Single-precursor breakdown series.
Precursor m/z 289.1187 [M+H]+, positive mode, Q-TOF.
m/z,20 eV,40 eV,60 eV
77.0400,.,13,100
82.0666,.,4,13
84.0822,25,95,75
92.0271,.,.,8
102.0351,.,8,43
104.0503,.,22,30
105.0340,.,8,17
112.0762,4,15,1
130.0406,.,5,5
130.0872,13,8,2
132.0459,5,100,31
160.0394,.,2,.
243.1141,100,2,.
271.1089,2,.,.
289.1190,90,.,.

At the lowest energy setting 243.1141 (C14H15N2O2+) is the base peak; at the highest, 77.0400 (C6H5+) is.
1. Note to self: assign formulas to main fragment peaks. 243.1141 C14H15N2O2+; 132.0459 C8H6NO+; 130.0872 C6H12NO2+; 112.0762 C6H10NO+; 105.0340 C7H5O+; 104.0503 C7H6N+; 102.0351 C7H4N+; 84.0822 C5H10N+
2. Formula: C15H16N2O4
3. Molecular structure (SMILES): CC1(C(=O)O)CCN(C(=O)Cc2noc3ccccc23)C1
4. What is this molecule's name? 1-[2-(1,2-benzoxazol-3-yl)acetyl]-3-methylpyrrolidine-3-carboxylic acid
